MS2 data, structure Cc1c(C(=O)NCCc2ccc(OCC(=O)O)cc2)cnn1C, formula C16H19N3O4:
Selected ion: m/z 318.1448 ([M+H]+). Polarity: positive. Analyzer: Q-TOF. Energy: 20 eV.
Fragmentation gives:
# large, above 30% of base peak
123.0559 [C6H7N2O+]; 318.1455 [C16H20N3O4+]
# medium, 5-30%
97.0765 [C5H9N2+]; 179.0710 [C10H11O3+]
# small, below 5%
272.1391 [C15H18N3O2+]
